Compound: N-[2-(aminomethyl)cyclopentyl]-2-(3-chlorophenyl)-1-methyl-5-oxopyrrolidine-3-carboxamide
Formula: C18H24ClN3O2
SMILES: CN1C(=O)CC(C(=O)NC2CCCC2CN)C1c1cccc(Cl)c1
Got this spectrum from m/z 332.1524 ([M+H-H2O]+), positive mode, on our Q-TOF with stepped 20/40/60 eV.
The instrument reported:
strong (>30%): 154.043 [C8H9ClN+] 332.154 [C18H23ClN3O+]
medium (5-30%): 151.124 [C9H15N2+] 179.119 [C10H15N2O+]
weak (<5%): 99.056 [C4H7N2O+]
Ion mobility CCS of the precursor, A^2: 182.3
